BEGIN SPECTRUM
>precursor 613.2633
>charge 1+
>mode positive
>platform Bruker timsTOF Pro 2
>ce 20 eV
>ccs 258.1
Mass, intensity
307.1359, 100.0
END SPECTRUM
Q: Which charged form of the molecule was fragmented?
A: [2M+H]+
Q: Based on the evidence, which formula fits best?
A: C15H16F2N4O
Q: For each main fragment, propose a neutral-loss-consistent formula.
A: 307.1359 C15H17F2N4O+
